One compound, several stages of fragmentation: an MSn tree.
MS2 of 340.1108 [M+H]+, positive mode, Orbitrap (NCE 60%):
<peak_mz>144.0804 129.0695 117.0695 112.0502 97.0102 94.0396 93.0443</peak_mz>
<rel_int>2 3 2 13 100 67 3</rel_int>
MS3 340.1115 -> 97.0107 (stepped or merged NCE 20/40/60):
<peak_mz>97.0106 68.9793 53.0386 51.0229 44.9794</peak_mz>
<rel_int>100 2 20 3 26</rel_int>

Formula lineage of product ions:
C18H18N3O2S+ -(C13H13N3O2)-> C5H5S+
FORMULA	C18H17N3O2S
SMILES	O=C(Cc1ccsc1)N1CC(c2ccccc2)C(c2ncon2)C1
